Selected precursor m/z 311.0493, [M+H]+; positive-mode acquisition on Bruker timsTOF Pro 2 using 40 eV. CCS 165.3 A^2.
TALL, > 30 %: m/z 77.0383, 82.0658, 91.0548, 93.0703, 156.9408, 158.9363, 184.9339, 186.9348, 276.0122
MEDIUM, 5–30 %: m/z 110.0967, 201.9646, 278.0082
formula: C12H15BrN4O
precursor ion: C12H16BrN4O+
smiles: NC1CC(NC(=O)c2ncc(Br)cn2)C12CCC2
